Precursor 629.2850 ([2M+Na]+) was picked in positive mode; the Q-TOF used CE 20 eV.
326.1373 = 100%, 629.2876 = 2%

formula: C17H21NO4
precursor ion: C34H42N2NaO8+
